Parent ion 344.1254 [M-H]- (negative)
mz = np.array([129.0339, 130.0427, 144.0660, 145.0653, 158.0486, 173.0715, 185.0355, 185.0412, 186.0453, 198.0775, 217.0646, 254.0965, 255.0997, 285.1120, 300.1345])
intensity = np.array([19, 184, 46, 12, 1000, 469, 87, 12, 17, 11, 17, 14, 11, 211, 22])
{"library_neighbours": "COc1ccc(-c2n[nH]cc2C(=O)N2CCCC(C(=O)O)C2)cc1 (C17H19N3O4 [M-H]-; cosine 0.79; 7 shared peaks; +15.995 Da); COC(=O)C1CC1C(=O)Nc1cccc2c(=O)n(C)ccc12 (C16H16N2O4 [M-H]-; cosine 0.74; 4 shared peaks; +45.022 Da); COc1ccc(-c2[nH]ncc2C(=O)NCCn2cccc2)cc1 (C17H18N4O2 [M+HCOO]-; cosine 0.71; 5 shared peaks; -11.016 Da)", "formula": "C17H19N3O5", "smiles": "COc1ccc(-c2n[nH]cc2C(=O)N2CCOC(CC(=O)O)C2)cc1", "name": "2-{4-[3-(4-methoxyphenyl)-1H-pyrazole-4-carbonyl]morpholin-2-yl}acetic acid", "instrument": "Bruker timsTOF Pro 2", "collision_energy": "40 eV", "ccs": "182.8"}
